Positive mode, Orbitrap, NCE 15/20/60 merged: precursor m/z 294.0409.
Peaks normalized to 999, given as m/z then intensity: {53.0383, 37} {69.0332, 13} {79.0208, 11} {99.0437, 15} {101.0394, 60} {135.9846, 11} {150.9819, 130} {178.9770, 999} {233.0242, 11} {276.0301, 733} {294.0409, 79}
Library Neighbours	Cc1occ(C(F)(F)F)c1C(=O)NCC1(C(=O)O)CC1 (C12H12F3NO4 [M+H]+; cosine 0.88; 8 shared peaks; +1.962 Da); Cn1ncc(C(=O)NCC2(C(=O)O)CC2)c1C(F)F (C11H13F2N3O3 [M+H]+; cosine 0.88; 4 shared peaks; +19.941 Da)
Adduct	[M+H]+
Candidate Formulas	C13H8FNO6 (+0.2 ppm), C11H10F3NO3S (+0.9 ppm), C8H11F4NO4S (-3.0 ppm), C6H14ClF2N5S2 (-3.7 ppm), C14H9F2NO2S (+4.8 ppm); 29 CHNOPSFCl formulas within 5 ppm
Formula	C11H10F3NO3S
Precursor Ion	C11H11F3NO3S+
Fragments	276.0301 C11H9F3NO2S+, 178.9770 C6H2F3OS+, 150.9819 C5H2F3S+, 53.0383 C4H5+
Smiles	O=C(NCC1(C(=O)O)CC1)c1cscc1C(F)(F)F
